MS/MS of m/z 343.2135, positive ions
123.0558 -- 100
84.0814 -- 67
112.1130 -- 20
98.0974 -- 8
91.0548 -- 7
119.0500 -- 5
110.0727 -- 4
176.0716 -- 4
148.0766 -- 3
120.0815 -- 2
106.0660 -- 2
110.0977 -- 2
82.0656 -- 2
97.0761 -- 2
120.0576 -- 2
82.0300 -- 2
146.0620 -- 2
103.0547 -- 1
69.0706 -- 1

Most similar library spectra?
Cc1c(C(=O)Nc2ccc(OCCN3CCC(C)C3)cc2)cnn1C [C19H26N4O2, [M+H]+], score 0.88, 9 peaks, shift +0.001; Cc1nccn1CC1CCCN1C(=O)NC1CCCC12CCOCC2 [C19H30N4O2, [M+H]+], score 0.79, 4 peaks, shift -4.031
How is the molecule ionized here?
[M+H]+
What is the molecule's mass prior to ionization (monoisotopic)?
342.2056
Which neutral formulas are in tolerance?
C19H26N4O2 (+1.9 ppm), C9H27FN10OS (-3.5 ppm), C12H31FN6S2 (+7.8 ppm), C17H25F3N4 (+9.0 ppm); 35 CHNOPSFCl formulas within 10 ppm
From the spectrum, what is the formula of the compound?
C19H26N4O2
Deduced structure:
O=C(Nc1ccc(OCCN2CCC(C)C2)cc1)c1cn(C)nc1C
Instrument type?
Bruker timsTOF Pro 2
Collision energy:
60 eV
Collision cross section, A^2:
185.2
